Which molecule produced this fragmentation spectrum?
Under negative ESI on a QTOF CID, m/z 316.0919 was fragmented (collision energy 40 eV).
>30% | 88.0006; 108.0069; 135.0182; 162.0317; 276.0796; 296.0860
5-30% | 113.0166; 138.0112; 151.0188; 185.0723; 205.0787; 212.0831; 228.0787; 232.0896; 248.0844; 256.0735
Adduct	[M-H]-
Formula	C13H14F3N3O3
Smiles	O=C(c1[nH]ncc1C(F)(F)F)N1CCC2(C(=O)O)CCCC12
